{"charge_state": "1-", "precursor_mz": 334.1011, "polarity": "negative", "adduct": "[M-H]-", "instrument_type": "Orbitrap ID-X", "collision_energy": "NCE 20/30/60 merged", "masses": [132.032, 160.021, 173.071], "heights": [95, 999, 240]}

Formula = C19H17N3OS
Smiles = O=c1[nH]c2ccccc2n1CCCSc1cccc2cccnc12
